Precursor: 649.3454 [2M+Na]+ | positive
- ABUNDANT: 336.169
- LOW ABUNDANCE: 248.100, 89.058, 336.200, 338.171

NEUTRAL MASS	313.1790
FORMULA	C18H23N3O2
FRAGMENTS	336.169 C18H23N3NaO2+
INSTRUMENT	Bruker timsTOF Pro 2
COLLISION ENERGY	40 eV
CCS	239.5
